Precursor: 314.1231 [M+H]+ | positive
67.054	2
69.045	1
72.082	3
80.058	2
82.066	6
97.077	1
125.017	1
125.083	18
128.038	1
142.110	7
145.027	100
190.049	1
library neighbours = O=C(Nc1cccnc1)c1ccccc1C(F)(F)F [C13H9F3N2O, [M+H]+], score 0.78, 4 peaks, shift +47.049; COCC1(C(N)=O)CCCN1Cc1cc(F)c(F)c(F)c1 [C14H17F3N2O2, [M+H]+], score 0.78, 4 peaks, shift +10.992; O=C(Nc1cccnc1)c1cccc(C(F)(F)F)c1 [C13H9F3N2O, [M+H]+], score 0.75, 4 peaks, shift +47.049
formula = C13H14F3N5O
fragments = 145.027 C7H4F3+; 142.110 C5H12N5+; 82.066 C5H8N+; 72.082 C4H10N+
rdbe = 8
smiles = CCCC(NC(=O)Cc1cc(F)c(F)cc1F)c1nnn[nH]1
instrument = Bruker timsTOF Pro 2
collision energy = 40 eV
ccs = 166.3
